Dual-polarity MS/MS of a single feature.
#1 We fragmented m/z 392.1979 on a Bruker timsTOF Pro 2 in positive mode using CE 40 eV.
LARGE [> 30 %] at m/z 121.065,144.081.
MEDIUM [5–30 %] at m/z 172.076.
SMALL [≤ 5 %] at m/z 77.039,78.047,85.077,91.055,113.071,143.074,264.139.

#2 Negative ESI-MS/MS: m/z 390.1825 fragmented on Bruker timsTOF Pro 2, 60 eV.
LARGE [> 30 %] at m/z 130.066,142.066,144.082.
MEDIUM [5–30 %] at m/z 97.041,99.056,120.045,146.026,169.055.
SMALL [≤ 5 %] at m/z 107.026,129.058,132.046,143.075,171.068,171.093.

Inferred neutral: 391.1906 from 392.1979 as [M+H]+, 391.1898 from 390.1825 as [M-H]-
1. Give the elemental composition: C23H25N3O3
2. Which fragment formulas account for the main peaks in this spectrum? from the [M+H]+ precursor, 172.076 C11H10NO+, 144.081 C10H10N+, 121.065 C8H9O+, 85.077 C4H9N2+
3. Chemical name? N-{1-[(4-methoxyphenyl)methyl]-2-oxopyrrolidin-3-yl}-2-(7-methyl-1H-indol-3-yl)acetamide
4. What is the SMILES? c1(C)cccc2c(CC(=O)NC3CCN(Cc4ccc(OC)cc4)C3=O)c[nH]c12
